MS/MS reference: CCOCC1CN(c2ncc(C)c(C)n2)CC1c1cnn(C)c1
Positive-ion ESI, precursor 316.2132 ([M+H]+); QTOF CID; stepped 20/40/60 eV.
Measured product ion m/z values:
strong (>30%): 136.088 316.214
medium (5-30%): 95.062 107.061 228.125 229.133 270.172
weak (<5%): 80.051 94.066 121.077 135.093 147.092 181.134 188.119
Ion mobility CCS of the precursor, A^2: 183.3
